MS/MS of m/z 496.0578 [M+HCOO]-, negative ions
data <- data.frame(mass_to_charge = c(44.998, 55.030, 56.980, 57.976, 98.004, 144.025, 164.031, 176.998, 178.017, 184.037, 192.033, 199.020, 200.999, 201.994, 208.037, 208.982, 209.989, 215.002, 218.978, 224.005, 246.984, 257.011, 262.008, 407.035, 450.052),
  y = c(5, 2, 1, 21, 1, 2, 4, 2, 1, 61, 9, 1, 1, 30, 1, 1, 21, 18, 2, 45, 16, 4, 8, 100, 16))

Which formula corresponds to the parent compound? C18H13ClF3N7S
Which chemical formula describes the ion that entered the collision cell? C19H14ClF3N7O2S-
Suggested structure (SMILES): Cn1c(SCc2nnnn2-c2ccc(C(F)(F)F)cc2)nnc1-c1ccccc1Cl
Which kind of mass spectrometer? Orbitrap ID-X, MSn scans merged into one pseudo-MS2
Collision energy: NCE 15/20/40/60 merged
